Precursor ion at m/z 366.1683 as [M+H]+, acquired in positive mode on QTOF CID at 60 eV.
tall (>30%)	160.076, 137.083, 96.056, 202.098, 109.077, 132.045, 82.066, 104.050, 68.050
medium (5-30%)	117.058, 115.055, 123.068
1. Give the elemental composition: C18H19N7O2
2. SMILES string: CN1Cc2nncn2CC1c1nc(-c2cccc(N3CCCC3=O)c2)no1
3. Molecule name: 1-[3-(5-{7-methyl-5H,6H,7H,8H-[1,2,4]triazolo[4,3-a]pyrazin-6-yl}-1,2,4-oxadiazol-3-yl)phenyl]pyrrolidin-2-one
